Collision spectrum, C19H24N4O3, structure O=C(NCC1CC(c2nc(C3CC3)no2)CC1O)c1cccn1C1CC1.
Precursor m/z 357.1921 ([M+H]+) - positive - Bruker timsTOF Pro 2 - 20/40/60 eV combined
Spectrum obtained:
77.0395 | 6 C6H5+; 78.0362 | 2 C5H4N+; 79.0554 | 12 C6H7+; 106.0661 | 62 C7H8N+; 108.0817 | 2 C7H10N+; 134.0612 | 100 C8H8NO+; 206.1293 | 3 C11H16N3O+; 339.1819 | 4 C19H23N4O2+; 357.1925 | 19 C19H25N4O3+
